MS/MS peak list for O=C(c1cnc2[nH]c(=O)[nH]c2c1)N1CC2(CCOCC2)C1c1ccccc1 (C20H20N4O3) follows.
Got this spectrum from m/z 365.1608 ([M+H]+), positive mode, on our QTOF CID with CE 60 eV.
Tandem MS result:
134.0356(74) C6H4N3O+; 135.0442(27) C8H7O2+; 136.0510(20) C6H6N3O+; 148.0514(19); 162.0308(100) C7H4N3O2+; 163.0616(19) C7H7N4O+; 164.0462(13) C7H6N3O2+; 191.0572(53) C8H7N4O2+
